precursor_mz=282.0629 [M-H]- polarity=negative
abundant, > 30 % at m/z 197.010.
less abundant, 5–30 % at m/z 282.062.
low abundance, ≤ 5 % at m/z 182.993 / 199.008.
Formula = C10H13ClF3N3O
Smiles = CCCNC(=O)Cn1nc(C(F)(F)F)c(Cl)c1C
Name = 2-[4-chloro-5-methyl-3-(trifluoromethyl)-1H-pyrazol-1-yl]-N-propylacetamide
Instrument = Bruker timsTOF Pro 2
Collision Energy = 20 eV
Ccs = 157.5
